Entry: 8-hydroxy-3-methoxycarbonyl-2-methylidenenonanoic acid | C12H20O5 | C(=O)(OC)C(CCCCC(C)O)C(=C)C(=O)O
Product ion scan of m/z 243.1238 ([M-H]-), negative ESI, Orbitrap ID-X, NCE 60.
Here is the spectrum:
30-100%	41.0029 [C2HO-] / 55.0186 [C3H3O-] / 57.0342 [C3H5O-] / 69.0342 [C4H5O-] / 83.0499 [C5H7O-] / 95.0499 [C6H7O-] / 97.0655 [C6H9O-] / 123.0811 [C8H11O-]
5-30%	43.0186 [C2H3O-] / 67.0186 [C4H3O-] / 67.0551 [C5H7-] / 71.0499 [C4H7O-] / 81.0342 [C5H5O-] / 94.0420 [C6H6O-] / 107.0499 [C7H7O-] / 109.0655 [C7H9O-] / 121.0656 [C8H9O-] / 125.0973 [C8H13O-] / 138.0318 [C7H6O3-]
